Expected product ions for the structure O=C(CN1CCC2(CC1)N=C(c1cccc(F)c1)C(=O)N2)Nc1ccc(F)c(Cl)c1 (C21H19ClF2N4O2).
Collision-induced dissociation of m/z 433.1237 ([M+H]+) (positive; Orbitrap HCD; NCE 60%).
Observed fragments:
42.034  4 <C2H4N+>, 54.034  2 <C3H4N+>, 56.049  4 <C3H6N+>, 70.065  30 <C4H8N+>, 82.065  5 <C5H8N+>, 121.045  5, 122.040  6 <C7H5FN+>, 138.071  13, 158.017  100 <C7H6ClFN+>, 176.087  3 <C11H11FN+>, 191.098  8 <C11H12FN2+>, 202.066  10 <C12H9FNO+>, 205.077  4 <C11H10FN2O+>, 215.039  2 <C9H9ClFN2O+>, 260.120  15
